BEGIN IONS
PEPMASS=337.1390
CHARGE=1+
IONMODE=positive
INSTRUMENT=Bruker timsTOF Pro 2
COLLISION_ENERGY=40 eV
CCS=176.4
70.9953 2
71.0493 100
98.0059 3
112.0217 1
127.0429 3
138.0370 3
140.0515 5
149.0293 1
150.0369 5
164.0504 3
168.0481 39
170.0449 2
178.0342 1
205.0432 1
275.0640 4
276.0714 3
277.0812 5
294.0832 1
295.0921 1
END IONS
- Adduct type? [M+H]+
- Deduce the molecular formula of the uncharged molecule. C17H21FN2O2S
- Assign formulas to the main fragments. 277.0812 C14H14FN2OS+; 168.0481 C8H10NOS+; 150.0369 C8H8NS+; 140.0515 C7H7FNO+; 138.0370 C7H8NS+; 127.0429 C6H6FNO+; 71.0493 C4H7O+
- Identify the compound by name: 5-fluoro-N-{[2-(oxolan-2-yl)-1,3-thiazol-4-yl]methyl}-2-(propan-2-yloxy)aniline
- Structure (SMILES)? CC(C)Oc1ccc(F)cc1NCc1csc(C2CCCO2)n1
